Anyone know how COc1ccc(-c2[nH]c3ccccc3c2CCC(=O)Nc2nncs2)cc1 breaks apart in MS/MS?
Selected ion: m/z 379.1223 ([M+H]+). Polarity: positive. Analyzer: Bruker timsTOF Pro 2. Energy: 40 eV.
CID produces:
# S, > 30 %
236.107 [C16H14NO+]
# M, 5–30 %
102.013 [C2H4N3S+], 205.089 [C15H11N+], 221.084
# W, ≤ 5 %
204.081 [C15H10N+], 209.097
CCS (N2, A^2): 185.9
